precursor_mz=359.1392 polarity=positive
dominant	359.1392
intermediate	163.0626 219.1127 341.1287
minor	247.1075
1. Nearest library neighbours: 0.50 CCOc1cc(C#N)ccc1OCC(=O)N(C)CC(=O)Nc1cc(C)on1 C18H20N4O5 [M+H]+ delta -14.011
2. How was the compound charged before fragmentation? [M+H]+
3. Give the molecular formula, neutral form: C19H19FN2O4
4. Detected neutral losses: H2O (water) to 341.1287
5. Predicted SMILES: c1cccc(OCC(=O)Nc2ccc(OC)c(N3CCCC3=O)c2)c1F
6. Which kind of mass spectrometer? Orbitrap ID-X
7. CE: NCE 20
